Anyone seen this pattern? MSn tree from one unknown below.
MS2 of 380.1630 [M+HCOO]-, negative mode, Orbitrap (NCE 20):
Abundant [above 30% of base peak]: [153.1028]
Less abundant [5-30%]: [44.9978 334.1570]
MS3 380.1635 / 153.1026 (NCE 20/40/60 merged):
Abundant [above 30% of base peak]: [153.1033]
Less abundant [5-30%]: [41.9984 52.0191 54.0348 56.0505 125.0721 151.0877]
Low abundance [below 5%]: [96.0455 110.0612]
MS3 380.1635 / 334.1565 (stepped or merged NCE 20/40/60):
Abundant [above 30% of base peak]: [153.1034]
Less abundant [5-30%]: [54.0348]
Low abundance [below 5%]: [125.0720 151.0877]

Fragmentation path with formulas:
C18H23FN3O5-, minus C10H10FNO4 gives C8H13N2O-
C18H23FN3O5-, minus CH2O2 gives C17H21FN3O3-
1. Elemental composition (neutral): C17H22FN3O3
2. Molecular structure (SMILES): COc1ccc(CNC(=O)N2CCCC2C(=O)NC2CC2)cc1F
